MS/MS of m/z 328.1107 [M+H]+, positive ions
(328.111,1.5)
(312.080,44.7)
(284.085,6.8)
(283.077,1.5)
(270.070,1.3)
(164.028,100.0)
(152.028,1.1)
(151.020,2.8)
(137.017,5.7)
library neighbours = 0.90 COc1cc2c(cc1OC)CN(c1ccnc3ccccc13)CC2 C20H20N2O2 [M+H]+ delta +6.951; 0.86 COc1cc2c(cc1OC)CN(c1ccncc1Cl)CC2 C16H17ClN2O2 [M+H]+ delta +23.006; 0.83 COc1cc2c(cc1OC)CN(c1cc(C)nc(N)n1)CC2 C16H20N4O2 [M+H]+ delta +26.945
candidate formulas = C14H15F2N3O4 (+1.1 ppm), C17H17N3O2S (-2.2 ppm), C18H18NO3P (+3.0 ppm); 29 CHNOPSFCl formulas within 5 ppm
formula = C17H17N3O2S
fragments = 312.080 C16H14N3O2S+; 284.085 C15H14N3OS+; 164.028 C7H6N3S+; 137.017 C6H5N2S+
smiles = COc1cc2c(cc1OC)CN(c1nc3cnccc3s1)CC2
instrument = Orbitrap ID-X
collision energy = NCE 60%
